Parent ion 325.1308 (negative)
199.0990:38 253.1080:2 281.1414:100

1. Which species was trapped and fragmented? [M-H]-
2. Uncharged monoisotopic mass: 326.1379
3. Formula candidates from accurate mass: C17H18N4O3 (+0.6 ppm), C13H22F3N2O2P (+3.0 ppm), C14H28Cl2N2S (+9.4 ppm); 46 CHNOPSFCl formulas within 10 ppm
4. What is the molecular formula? C17H18N4O3
5. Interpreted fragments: 281.1414 C16H17N4O-, 199.0990 C11H11N4-
6. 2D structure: O=C(O)C1(C(=O)Nc2cccc(-c3nc(C4CC4)n[nH]3)c2)CCC1
7. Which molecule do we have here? 1-{[3-(3-cyclopropyl-1H-1,2,4-triazol-5-yl)phenyl]carbamoyl}cyclobutane-1-carboxylic acid
8. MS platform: Bruker timsTOF Pro 2
9. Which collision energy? 20 eV
10. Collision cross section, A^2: 203.4
